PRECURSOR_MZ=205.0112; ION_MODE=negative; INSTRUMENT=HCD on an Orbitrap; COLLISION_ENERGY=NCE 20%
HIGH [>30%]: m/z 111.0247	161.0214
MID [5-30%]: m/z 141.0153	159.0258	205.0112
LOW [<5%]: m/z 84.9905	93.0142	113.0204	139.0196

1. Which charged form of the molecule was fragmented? [M-H]-
2. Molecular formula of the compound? C8H5F3O3
3. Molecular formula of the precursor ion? C8H4F3O3-
4. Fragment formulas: 161.0214 C7H4F3O-, 141.0153 C7H3F2O-, 111.0247 C6H4FO-
5. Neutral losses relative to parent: CO2 (carbon dioxide) to 161.0214
6. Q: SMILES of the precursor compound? O=C(O)c1ccc(OC(F)F)c(F)c1
7. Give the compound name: 4-(difluoromethoxy)-3-fluorobenzoic acid
